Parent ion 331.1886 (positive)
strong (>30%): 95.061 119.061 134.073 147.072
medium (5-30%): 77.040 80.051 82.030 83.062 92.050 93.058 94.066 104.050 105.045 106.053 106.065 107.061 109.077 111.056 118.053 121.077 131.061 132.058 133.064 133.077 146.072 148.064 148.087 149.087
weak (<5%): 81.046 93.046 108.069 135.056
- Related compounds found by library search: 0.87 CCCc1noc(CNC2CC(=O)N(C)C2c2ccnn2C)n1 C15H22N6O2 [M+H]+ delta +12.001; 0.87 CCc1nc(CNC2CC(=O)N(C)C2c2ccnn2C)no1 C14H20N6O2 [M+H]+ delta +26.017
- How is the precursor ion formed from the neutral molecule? [M+H]+
- Possible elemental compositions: C16H22N6O2 (+2.7 ppm), C15H26N2O6 (+6.8 ppm), C24H23F (+8.9 ppm); 37 CHNOPSFCl formulas within 10 ppm
- Formula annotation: C16H22N6O2
- Write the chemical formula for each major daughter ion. 134.073 C7H8N3+; 119.061 C7H7N2+; 95.061 C5H7N2+
- Sum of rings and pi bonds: 9
- Structure, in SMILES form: C1C(=O)N(C2CC2)C(c2ccnn2C)C1NCc1noc(CC)n1
- MS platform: Bruker timsTOF Pro 2
- Energy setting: 60 eV
- Collision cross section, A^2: 180.8
